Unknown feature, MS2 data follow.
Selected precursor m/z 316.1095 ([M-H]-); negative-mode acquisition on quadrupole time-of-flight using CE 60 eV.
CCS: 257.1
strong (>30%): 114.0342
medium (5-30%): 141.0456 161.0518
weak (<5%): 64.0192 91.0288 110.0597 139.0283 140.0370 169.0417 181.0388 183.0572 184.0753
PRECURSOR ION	C16H15FN3O3-
FORMULA	C16H16FN3O3
GROUPS	carboxylic acid, amide, benzene ring, piperidine, pyrazole, aryl fluoride
SMILES	O=C(O)C1CCCCN1C(=O)c1ccc(-n2cccn2)c(F)c1
